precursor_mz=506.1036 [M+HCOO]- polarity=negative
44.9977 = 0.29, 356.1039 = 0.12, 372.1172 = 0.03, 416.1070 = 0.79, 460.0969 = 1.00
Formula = C21H20FN3O6S
Rdbe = 13
Groups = carboxylic acid; tertiary amine; aniline nitrogen; thioether; benzene ring; pyridine; piperazine
Smiles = Cc1oc(=O)oc1CN1CCN(c2cc3c(cc2F)c(=O)c(C(=O)O)c2n3C(C)S2)CC1
Name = Prulifloxacin
Instrument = Orbitrap ID-X
Collision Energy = NCE 20%
